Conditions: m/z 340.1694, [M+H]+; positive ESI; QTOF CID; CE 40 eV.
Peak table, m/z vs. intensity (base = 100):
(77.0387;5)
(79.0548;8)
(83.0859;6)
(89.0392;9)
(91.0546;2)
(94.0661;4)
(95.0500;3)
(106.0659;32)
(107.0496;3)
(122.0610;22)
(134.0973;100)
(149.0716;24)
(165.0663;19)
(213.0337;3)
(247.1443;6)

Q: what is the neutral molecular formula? C16H25N3O3S
SMILES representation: CN(C)S(=O)(=O)c1ccc(CNC(=O)NC2CCCCC2)cc1
